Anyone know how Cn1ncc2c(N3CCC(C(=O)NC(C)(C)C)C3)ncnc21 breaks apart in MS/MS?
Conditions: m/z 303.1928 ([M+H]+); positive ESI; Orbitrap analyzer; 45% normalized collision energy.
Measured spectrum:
[57.070, 20],[98.060, 2],[202.108, 4],[212.093, 12],[229.119, 4],[230.103, 100],[247.130, 39],[303.193, 7]
